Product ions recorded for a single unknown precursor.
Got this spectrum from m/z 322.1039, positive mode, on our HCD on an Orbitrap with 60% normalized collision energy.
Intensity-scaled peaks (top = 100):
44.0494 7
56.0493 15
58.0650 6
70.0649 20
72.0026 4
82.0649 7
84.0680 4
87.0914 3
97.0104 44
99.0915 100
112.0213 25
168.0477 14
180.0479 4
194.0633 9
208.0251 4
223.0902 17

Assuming [M+H]+, subtracting the adduct gives 322.1039 - 1.0073 = 321.0966 Da for the neutral.
32 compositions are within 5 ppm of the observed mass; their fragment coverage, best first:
C15H19N3OS2 -1.0 ppm, 100%
C12H17F2N3O3S +2.4 ppm, 99%
C12H20FN3O2S2 -4.6 ppm, 99%
C8H16FN9S2 +3.8 ppm, 85%
C9H22Cl2FN5S +2.9 ppm, 72%
The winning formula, C15H19N3OS2, shows a -1.0 ppm deviation and RDBE 8.
Formulas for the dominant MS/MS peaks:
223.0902 C11H15N2OS+, loss of C4H5NS
194.0633 C10H12NOS+, loss of C5H8N2S
168.0477 C8H10NOS+, loss of C7H10N2S
112.0213 C5H6NS+, loss of C10H14N2OS
99.0915 C5H11N2+, loss of C10H9NOS2
97.0104 C5H5S+, loss of C10H15N3OS
82.0649 C5H8N+, loss of C10H12N2OS2
70.0649 C4H8N+, loss of C11H12N2OS2
56.0493 C3H6N+, loss of C12H14N2OS2
Formula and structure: C15H19N3OS2; Cc1csc(CN2CCN(C(=O)Cc3cccs3)CC2)n1
